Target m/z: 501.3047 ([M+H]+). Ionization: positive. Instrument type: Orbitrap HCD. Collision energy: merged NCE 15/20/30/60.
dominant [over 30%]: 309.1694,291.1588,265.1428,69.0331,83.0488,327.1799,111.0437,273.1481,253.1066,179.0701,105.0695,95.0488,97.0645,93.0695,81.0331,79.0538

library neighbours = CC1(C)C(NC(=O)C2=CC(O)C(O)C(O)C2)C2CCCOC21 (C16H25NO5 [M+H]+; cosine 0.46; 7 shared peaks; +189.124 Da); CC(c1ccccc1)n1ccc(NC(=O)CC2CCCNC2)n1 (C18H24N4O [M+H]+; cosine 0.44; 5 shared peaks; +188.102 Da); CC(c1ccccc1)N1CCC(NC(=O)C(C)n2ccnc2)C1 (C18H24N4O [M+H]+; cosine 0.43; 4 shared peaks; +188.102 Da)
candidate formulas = C28H41FN4OS (-2.2 ppm), C26H44O9 (-2.2 ppm), C24H43F3O7 (+2.7 ppm), C24H45N4O3PS (+4.8 ppm), C27H40N4O5 (-4.9 ppm); 68 CHNOPSFCl formulas within 5 ppm
formula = C26H44O9
precursor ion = C26H45O9+
fragments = 309.1694 C17H25O5+, 291.1588 C17H23O4+, 265.1428 C15H21O4+, 83.0488 C5H7O+, 69.0331 C4H5O+
class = Lipids and lipid-like molecules > Fatty Acyls > Fatty acids and conjugates
groups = carboxylic acid, ester, alcohol, epoxide, long alkyl chain
name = Mupirocin
smiles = CC(=CC(=O)OCCCCCCCCC(=O)O)CC1OCC(CC2OC2C(C)C(C)O)C(O)C1O
main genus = Pseudomonas
